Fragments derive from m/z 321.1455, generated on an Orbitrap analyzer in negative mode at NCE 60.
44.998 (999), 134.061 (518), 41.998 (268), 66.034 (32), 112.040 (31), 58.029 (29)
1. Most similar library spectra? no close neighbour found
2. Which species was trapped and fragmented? [M+HCOO]-
3. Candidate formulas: C15H20N2O3 (-0.3 ppm), C8H20N8OS (-2.8 ppm), C9H21N6O2P (+3.4 ppm), C10H20F4N2O2 (+4.4 ppm); 7 CHNOPSFCl formulas within 5 ppm
4. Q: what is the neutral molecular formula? C15H20N2O3
5. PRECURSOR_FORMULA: C16H21N2O5-
6. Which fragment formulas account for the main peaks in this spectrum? 134.061 C8H8NO-, 112.040 C5H6NO2-, 66.034 C4H4N-, 41.998 CNO-
7. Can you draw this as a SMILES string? O=C(NCCC1(O)CCC1)Nc1cccc2c1CCO2
